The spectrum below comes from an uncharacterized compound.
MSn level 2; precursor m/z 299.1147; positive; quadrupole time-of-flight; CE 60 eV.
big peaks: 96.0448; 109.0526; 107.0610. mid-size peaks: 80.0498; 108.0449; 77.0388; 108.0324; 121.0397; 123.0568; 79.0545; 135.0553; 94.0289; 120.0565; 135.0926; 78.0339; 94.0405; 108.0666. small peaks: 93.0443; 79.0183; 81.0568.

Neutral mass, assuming [M+H]+: 299.1147 - 1.0073 = 298.1074 Da.
How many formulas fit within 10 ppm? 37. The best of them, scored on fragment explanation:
C12H15FN4O4 -1.0 ppm, 100%
C15H14N4O3 +2.8 ppm, 100%
C12H18N4O3S -8.5 ppm, 100%
Coverage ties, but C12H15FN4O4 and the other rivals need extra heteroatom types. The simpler C15H14N4O3 is right (+2.8 ppm; RDBE 11).
Consistent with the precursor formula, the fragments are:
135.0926 C8H11N2+, loss of C7H4N2O3
135.0553 C7H7N2O+, loss of C8H8N2O2
123.0568 C6H7N2O+, loss of C9H8N2O2
121.0397 C6H5N2O+, loss of C9H10N2O2
108.0324 C5H4N2O+, loss of C10H11N2O2
107.0610 C6H7N2+, loss of C9H8N2O3
94.0289 C5H4NO+, loss of C10H11N3O2
93.0443 C5H5N2+, loss of C10H10N2O3
Substructures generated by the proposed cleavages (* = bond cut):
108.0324 *Cn1cnc(*)cc1=O
Final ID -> O=c1cc(C2CCC2)ncn1Cc1nc(-c2ccco2)no1 | C15H14N4O3
